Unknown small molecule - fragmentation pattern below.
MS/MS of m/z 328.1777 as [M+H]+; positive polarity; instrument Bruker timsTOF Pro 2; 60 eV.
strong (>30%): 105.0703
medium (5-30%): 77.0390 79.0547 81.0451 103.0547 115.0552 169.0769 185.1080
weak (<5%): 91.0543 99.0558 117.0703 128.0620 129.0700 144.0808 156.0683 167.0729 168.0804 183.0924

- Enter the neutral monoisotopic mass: 327.1695
- Parent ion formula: C17H22N5O2+
- What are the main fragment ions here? 105.0703 C8H9+; 103.0547 C8H7+; 79.0547 C6H7+
- Write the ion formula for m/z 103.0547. C8H7+
- what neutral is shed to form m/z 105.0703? C9H13N5O2
- List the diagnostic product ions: 91.0543 = benzyl/tropylium; 77.0390 = phenyl
- What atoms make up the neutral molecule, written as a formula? C17H21N5O2
- Double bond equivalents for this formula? 10
- Key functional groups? lactam, urea, benzene ring, piperazine, imidazole
- Top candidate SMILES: c1(CCn2ccnc2CNC(=O)N2CCNC(=O)C2)ccccc1
